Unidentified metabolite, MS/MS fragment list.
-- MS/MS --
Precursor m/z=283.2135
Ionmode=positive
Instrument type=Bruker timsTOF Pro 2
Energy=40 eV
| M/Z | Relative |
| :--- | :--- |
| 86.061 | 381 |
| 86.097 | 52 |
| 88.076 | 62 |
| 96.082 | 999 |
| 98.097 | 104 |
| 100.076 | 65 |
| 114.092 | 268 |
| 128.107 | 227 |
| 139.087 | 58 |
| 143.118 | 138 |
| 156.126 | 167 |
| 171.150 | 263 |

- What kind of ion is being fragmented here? [M+H]+
- Based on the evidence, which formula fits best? C14H26N4O2
- What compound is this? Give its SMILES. CC(C)c1nnc(CN2CCC(N(C)CCO)C2C)o1
- Name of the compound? 2-{methyl[(2R,3R)-2-methyl-1-{[5-(propan-2-yl)-1,3,4-oxadiazol-2-yl]methyl}pyrrolidin-3-yl]amino}ethan-1-ol
